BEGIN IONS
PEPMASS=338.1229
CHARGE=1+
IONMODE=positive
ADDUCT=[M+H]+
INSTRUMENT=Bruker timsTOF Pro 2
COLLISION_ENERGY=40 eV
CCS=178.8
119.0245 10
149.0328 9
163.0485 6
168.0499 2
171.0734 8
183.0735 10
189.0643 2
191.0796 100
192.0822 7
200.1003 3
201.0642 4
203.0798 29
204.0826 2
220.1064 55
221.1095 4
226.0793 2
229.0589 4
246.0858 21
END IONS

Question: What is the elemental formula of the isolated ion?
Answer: C15H15F3N5O+
Question: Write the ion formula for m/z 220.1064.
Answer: C9H13F3N3+
Question: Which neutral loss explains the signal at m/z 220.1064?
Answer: C6H2N2O
Question: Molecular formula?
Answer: C15H14F3N5O
Question: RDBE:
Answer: 10
Question: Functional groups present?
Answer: amide, nitrile, piperidine, imidazole, trifluoromethyl
Question: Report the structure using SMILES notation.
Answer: N#Cc1c[nH]c(C(=O)N2CCCC(c3ncc(C(F)(F)F)[nH]3)C2)c1
